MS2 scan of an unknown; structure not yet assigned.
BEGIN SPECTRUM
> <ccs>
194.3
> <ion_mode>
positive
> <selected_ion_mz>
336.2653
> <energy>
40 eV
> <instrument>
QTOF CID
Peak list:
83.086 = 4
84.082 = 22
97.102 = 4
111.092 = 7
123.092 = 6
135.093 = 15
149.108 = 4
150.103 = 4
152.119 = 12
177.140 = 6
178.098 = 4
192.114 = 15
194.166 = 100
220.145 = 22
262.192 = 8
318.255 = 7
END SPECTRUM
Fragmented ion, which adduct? [M+H]+. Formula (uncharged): C19H33N3O2. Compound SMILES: CC(C)(C)CC(O)CC(=O)N1CCC(c2ccnn2CCC)CC1. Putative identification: 3-hydroxy-5,5-dimethyl-1-[4-(1-propyl-1H-pyrazol-5-yl)piperidin-1-yl]hexan-1-one.
